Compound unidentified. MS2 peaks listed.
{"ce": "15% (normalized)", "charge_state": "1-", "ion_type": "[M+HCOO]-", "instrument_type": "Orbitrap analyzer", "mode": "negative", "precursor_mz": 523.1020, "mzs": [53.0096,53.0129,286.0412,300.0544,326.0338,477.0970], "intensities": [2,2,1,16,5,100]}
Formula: C24H19ClN4O5
Smiles: O=C(Cn1c(=O)n(Cc2ccc(Cl)cc2)c(=O)c2ncccc21)Nc1ccc2c(c1)OCCO2
